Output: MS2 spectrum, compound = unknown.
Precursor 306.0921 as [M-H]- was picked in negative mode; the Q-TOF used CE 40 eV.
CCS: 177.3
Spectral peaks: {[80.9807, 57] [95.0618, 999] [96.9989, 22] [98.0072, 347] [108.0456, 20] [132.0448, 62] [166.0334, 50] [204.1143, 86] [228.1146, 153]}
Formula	C14H17N3O3S
Smiles	Cc1cc(C)n(C(C)CC(=O)Nc2cc(C(=O)O)cs2)n1
Name	5-[3-(3,5-dimethyl-1H-pyrazol-1-yl)butanamido]thiophene-3-carboxylic acid
